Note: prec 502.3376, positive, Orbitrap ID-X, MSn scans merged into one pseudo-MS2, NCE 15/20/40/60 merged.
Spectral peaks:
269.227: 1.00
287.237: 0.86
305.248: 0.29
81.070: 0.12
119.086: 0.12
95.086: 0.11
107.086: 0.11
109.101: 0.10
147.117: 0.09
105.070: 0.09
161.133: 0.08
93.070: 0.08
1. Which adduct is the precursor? [M+NH4]+
2. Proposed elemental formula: C26H44O8
3. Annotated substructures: alcohol, glycoside
4. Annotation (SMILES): C=C1C(OC2OC(CO)C(O)C(O)C2O)CC2C(C)(C)C(O)CCC2(C)C1CCC(C)=CCO
5. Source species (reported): Acanthospermum hispidum
